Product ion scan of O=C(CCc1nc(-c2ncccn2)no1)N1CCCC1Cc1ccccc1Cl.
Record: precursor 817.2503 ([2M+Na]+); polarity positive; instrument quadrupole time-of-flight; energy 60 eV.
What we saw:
Ion m/z: 121.0516,196.0891,203.0557,420.1198
rel. int.: 2,4,10,100
Collision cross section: 261.2
